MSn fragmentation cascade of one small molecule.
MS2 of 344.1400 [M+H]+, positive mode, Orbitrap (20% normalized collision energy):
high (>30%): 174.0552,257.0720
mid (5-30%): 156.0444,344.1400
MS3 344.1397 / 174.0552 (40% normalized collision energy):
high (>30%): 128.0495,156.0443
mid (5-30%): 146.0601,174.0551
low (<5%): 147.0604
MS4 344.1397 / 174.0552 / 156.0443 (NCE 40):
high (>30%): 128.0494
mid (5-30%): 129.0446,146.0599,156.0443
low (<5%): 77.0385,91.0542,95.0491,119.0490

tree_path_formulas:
C18H19FN3O3+, minus C8H11FN2O gives C10H8NO2+, minus H2O gives C10H6NO+
What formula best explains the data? C18H18FN3O3. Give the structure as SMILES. Cc1ccc(NC(=O)c2ccc(F)cn2)cc1C(=O)N1CCOCC1.
